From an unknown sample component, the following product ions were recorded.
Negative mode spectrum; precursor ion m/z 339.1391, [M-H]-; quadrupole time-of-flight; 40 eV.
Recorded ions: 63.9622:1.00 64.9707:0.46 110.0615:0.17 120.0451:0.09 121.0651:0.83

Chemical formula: C16H24N2O4S. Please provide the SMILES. CCOc1ccc(CN(C)C(=O)NCC2CCS(=O)(=O)C2)cc1.
